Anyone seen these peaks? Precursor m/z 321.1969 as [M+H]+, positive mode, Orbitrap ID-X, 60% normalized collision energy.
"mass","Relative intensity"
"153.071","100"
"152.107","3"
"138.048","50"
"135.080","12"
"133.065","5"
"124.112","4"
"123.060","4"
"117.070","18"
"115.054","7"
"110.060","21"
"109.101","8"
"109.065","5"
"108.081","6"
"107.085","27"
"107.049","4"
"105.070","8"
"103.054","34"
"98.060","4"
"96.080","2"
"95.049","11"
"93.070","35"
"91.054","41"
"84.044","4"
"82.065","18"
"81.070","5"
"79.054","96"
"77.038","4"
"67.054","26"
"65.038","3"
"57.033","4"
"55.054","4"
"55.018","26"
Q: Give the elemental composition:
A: C18H25FN2O2
Q: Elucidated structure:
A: COc1ccc(F)cc1CCNC(=O)C1CC12CCC(N)CC2
